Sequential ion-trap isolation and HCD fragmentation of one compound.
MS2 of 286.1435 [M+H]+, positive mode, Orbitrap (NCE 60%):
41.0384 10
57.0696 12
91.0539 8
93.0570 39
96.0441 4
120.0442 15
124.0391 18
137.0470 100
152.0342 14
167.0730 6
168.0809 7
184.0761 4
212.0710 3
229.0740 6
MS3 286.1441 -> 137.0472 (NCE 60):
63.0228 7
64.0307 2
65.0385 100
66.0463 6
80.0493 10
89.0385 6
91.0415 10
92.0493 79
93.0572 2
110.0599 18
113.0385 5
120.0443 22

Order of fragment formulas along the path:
C17H20NO3+ -(C10H13O)-> C7H7NO2+
Proposed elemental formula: C17H19NO3. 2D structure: CCCCNc1cc(C(=O)O)ccc1Oc1ccccc1.
